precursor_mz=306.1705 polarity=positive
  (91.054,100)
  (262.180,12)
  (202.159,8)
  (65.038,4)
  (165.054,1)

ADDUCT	[M+H]+
CANDIDATE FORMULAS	C17H23NO4 (+1.7 ppm), C10H20F5N5 (-2.2 ppm), C15H25F2NOS (+2.4 ppm), C12H24ClN5O2 (+4.5 ppm); 8 CHNOPSFCl formulas within 5 ppm
FORMULA	C17H23NO4
PRECURSOR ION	C17H24NO4+
FRAGMENTS	262.180 C16H24NO2+, 202.159 C14H20N+, 91.054 C7H7+
NEUTRAL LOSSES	CO2 (carbon dioxide) to 262.180
DIAGNOSTIC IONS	91.054 = benzyl/tropylium
RDBE	7
SMILES	C1CCCCC1C(NC(=O)OCc1ccccc1)C(=O)OC
INSTRUMENT	Orbitrap ID-X
COLLISION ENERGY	stepped or merged NCE 20/30/60
